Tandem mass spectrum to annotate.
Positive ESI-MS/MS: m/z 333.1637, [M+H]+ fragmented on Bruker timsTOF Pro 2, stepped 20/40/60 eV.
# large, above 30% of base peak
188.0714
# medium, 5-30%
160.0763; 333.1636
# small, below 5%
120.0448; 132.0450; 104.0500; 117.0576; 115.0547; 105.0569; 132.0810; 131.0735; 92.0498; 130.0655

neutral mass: 332.1558
precursor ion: C18H25N2O2S+
fragments: 188.0714 C11H10NO2+; 160.0763 C10H10NO+; 120.0448 C7H6NO+
formula: C18H24N2O2S
rdbe: 8
groups: amide; lactam; thioether; benzene ring
smiles: CC1(C)CCN(C(=O)c2ccc(N3CCCC3=O)cc2)CCS1
